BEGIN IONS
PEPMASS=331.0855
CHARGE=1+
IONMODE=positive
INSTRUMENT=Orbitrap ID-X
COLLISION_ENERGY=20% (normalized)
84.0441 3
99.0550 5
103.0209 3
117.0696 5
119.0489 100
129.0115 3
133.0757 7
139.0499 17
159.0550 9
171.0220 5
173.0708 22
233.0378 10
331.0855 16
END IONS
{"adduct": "[M+H]+", "neutral_mass": "330.0787", "formula": "C15H14N4O3S", "fragments": "233.0378 C11H9N2O2S+, 159.0550 C9H7N2O+, 139.0499 C6H7N2O2+", "rdbe": "11", "groups": "amide, thioether, benzene ring", "smiles": "Cc1cc(NC(=O)CSc2nnc(-c3ccccc3C)o2)no1"}
